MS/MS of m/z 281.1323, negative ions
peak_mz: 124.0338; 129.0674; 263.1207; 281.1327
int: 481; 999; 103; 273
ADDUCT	[M-H]-
FORMULA	C14H19FN2O3
FRAGMENTS	263.1207 C14H16FN2O2-; 129.0674 C5H9N2O2-; 124.0338 C7H5FO-
GROUPS	amide; alcohol; methoxy; secondary amine; benzene ring; pyrrolidine; aryl fluoride
SMILES	COc1ccc(CCNC(=O)C2CC(O)CN2)cc1F
INSTRUMENT	Bruker timsTOF Pro 2
COLLISION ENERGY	stepped 20/40/60 eV
CCS	169.3
